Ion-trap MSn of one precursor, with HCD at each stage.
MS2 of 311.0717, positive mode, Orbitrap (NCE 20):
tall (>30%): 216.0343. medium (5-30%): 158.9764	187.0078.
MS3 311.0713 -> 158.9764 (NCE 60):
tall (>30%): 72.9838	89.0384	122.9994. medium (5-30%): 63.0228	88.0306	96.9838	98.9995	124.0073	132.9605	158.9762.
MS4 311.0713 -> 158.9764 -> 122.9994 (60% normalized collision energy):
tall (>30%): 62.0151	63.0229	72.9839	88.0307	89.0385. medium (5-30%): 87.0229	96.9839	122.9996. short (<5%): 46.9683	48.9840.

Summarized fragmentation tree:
C15H17Cl2N2O+ -(C8H12N2O)-> C7H5Cl2+ -(ClH)-> C7H4Cl+
- Which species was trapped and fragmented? [M+H]+
- From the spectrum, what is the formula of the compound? C15H16Cl2N2O
- Enter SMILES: CC(CNCc1ccc(Cl)c(Cl)c1)Oc1ccccn1
